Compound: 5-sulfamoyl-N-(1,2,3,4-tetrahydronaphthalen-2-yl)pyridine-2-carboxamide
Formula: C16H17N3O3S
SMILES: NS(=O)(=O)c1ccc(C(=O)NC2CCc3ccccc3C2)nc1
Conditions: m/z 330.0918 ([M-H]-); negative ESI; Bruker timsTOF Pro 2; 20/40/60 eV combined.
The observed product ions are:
> 30 %: 136.0517, 330.0923 [C16H16N3O3S-]. 5–30 %: 93.0462 [C5H5N2-], 157.0078 [C5H5N2O2S-], 266.1309. ≤ 5 %: 77.9659 [NO2S-].
Ion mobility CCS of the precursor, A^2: 188.9
